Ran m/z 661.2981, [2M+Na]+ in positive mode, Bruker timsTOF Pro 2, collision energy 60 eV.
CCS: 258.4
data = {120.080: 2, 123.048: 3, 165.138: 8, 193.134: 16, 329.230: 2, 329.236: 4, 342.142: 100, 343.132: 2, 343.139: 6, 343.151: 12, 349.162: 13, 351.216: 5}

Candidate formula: C16H21N3O4
Fragment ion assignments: 342.142 C16H21N3NaO4+
SMILES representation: Cc1cc(C(=O)N2CCOCC2c2nnc(C(C)C)o2)c(C)o1
